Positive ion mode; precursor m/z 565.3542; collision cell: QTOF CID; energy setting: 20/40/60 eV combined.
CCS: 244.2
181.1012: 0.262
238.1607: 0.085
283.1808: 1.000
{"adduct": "[2M+H]+", "formula": "C18H22N2O", "fragments": "283.1808 C18H23N2O+, 238.1607 C17H20N+, 181.1012 C14H13+", "smiles": "Cc1cccc(-c2cccc(CNC(=O)C(C)(C)N)c2)c1"}
